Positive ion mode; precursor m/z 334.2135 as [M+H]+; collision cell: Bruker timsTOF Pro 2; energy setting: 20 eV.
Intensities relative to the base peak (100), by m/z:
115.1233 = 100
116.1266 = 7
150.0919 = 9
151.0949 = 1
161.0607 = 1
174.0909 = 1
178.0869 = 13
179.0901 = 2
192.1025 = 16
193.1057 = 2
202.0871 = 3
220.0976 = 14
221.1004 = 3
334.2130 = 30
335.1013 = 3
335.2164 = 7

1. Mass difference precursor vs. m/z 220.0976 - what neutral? C6H14N2
2. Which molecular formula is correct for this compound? C18H27N3O3
3. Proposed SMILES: c1ccc(CC(NC(C)=O)C(=O)N2CCN(C)CC2C)cc1OC
4. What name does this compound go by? N-[1-(2,4-dimethylpiperazin-1-yl)-3-(3-methoxyphenyl)-1-oxopropan-2-yl]acetamide
